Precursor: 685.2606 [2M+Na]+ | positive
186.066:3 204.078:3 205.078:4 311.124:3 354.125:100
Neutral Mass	331.1354
Formula	C17H21N3O2S
Smiles	CSc1ccc(C(C)NC(=O)Cc2c(C)nc(C)[nH]c2=O)cc1
Instrument	Bruker timsTOF Pro 2
Collision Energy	60 eV
Ccs	246.9
